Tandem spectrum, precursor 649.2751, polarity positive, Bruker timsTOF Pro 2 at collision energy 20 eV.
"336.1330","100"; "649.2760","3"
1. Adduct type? [2M+Na]+
2. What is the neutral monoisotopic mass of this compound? 313.1426
3. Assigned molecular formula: C17H19N3O3
4. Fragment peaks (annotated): 336.1330 C17H19N3NaO3+
